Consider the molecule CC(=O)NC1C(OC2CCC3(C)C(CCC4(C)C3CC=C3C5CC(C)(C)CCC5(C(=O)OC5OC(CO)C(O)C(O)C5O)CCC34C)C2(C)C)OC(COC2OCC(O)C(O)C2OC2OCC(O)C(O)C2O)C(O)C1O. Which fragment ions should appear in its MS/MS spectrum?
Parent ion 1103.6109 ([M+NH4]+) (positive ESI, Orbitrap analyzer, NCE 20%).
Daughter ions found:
138.0551:3 168.0658:9 186.0764:5 204.0870:100[C8H14NO5+] 222.0978:19 336.1294:33 354.1401:12 468.1713:28[C18H30NO13+]
